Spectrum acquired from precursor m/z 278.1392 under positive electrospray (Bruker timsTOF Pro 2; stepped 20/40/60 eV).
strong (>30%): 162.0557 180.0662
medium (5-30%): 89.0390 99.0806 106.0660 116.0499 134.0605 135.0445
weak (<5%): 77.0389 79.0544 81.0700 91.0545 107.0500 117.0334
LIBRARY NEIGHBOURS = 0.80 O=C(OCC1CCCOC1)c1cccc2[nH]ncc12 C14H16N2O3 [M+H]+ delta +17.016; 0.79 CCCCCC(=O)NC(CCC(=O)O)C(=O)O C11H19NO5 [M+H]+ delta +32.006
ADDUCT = [M+H]+
NEUTRAL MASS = 277.1314
FORMULA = C15H19NO4
FRAGMENTS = 180.0662 C9H10NO3+, 162.0557 C9H8NO2+, 135.0445 C8H7O2+, 134.0605 C8H8NO+, 116.0499 C8H6N+, 106.0660 C7H8N+, 99.0806 C6H11O+, 89.0390 C7H5+
DIAGNOSTIC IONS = 91.0545 = benzyl/tropylium
GROUPS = carboxylic acid; amide; benzene ring
SMILES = c1c(CC(=O)NC2(C)CCOCC2)cccc1C(=O)O
